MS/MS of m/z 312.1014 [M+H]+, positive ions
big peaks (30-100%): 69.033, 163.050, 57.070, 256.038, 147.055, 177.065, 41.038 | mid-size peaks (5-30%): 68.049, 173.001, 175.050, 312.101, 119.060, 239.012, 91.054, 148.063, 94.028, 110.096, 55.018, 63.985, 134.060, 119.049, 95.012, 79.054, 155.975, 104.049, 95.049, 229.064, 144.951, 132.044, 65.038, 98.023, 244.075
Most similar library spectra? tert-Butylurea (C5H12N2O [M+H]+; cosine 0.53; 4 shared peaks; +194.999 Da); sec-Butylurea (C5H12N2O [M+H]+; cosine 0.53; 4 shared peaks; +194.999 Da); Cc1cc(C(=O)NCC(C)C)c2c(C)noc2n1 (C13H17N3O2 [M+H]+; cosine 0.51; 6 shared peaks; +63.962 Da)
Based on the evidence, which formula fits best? C13H17N3O4S
Neutral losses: C4H8 (butene) to 256.038
Substructures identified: sulfonamide; furan
Exam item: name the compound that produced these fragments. 5-(5-CYCLOPROPYL-1,3,4-OXADIAZOL-2-YL)-N-(2-METHYLPROPYL)FURAN-2-SULFONAMIDE
Top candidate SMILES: CC(C)CNS(=O)(=O)c1ccc(-c2nnc(C3CC3)o2)o1
MS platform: Orbitrap ID-X
CE: NCE 45%
